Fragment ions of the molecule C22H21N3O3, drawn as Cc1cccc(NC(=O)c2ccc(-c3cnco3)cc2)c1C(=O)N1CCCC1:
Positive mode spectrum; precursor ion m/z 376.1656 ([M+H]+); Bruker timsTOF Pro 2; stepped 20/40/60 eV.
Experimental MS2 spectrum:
(72.081,67) = C4H10N+, (89.039,22) = C7H5+, (104.050,3) = C7H6N+, (116.050,10) = C8H6N+, (117.034,4) = C8H5O+, (144.045,13) = C9H6NO+, (160.040,21) = C9H6NO2+, (172.040,100) = C10H6NO2+, (305.093,96) = C18H13N2O3+
CCS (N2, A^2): 194.8
